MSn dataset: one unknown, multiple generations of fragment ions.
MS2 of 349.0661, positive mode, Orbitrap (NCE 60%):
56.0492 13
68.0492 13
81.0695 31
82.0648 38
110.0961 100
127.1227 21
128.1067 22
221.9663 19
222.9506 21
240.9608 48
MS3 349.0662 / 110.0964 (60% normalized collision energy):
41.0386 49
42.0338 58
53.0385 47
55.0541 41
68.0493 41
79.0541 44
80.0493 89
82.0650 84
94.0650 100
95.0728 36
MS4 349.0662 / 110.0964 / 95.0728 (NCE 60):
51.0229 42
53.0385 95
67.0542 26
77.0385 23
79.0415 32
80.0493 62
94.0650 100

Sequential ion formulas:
C15H18BrN4O+, minus C8H6BrN3O gives C7H12N+, minus CH3 gives C6H9N+
Question: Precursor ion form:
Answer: [M+H]+
Question: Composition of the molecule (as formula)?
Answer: C15H17BrN4O
Question: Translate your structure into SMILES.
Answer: O=C(NC1CN2CCC1CC2)c1cc(Br)cc2[nH]cnc12
